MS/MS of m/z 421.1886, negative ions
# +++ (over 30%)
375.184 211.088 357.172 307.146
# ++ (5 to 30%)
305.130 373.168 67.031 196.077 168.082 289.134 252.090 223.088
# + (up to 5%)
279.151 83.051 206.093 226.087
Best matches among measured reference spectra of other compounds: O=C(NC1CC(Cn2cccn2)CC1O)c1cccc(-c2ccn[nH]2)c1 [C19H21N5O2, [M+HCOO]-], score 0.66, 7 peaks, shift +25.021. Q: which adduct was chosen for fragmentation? [M+HCOO]-. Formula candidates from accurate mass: C22H24N4O2 (+1.3 ppm), C18H33Cl2F3 (-2.0 ppm), C18H32O6S (-4.2 ppm), C17H30FN2O4P (-6.2 ppm), C13H27F3N4O5 (-7.9 ppm); 71 CHNOPSFCl formulas within 10 ppm. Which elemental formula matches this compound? C22H24N4O2. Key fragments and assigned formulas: 375.184 C22H23N4O2-; 357.172 C22H21N4O-; 307.146 C19H19N2O2-; 211.088 C13H11N2O-; 67.031 C3H3N2-. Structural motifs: amide, alcohol, aniline nitrogen, benzene ring, imidazole. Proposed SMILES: c1ccc(Nc2ccccc2)cc1C(=O)NC1CC(Cn2ccnc2)CC1O. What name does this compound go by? rac-N-[(1R,2R)-2-hydroxy-4-[(1H-imidazol-1-yl)methyl]cyclopentyl]-3-(phenylamino)benzamide. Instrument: Bruker timsTOF Pro 2. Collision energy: 40 eV. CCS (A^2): 209.0.
